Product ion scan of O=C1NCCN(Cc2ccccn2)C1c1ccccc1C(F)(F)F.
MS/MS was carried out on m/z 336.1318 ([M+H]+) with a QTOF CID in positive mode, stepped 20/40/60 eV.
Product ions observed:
92.0498 53
94.0651 18
106.0655 9
107.0650 12
121.0765 20
135.0922 60
148.0540 7
152.0310 8
168.0534 11
180.0622 8
183.0555 7
195.0732 16
200.0689 8
204.0705 7
223.0680 14
224.0755 26
229.0950 9
244.0818 13
308.1376 100
336.1326 37
CCS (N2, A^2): 168.1
